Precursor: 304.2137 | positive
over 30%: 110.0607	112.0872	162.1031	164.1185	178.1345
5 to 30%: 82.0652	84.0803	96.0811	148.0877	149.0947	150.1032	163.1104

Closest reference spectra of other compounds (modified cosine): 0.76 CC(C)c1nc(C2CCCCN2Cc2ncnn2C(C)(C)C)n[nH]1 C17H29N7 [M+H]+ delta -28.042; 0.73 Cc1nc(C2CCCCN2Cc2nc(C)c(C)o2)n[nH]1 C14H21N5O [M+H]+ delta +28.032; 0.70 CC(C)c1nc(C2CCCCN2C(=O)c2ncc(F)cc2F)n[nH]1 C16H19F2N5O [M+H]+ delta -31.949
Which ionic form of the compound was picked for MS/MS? [M+H]+
Which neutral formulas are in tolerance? C16H25N5O (+1.7 ppm), C13H26FN5O2 (-2.1 ppm), C16H33NS2 (+3.2 ppm), C15H29NO5 (+6.1 ppm), C13H29N5OS (-9.4 ppm); 8 CHNOPSFCl formulas within 10 ppm
Which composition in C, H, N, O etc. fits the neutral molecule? C16H25N5O
Assign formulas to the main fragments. 178.1345 C10H16N3+, 164.1185 C9H14N3+, 162.1031 C9H12N3+, 148.0877 C8H10N3+, 112.0872 C5H10N3+, 110.0607 C6H8NO+, 96.0811 C6H10N+, 82.0652 C5H8N+
Unsaturation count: 7
Please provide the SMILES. n1c(CN2CCCCC2c2n[nH]c(C(C)C)n2)oc(C)c1C
Give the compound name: 1-[(4,5-dimethyl-1,3-oxazol-2-yl)methyl]-2-[5-(propan-2-yl)-1H-1,2,4-triazol-3-yl]piperidine
Instrument: Bruker timsTOF Pro 2
Collision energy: 60 eV
Collision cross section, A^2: 175.3
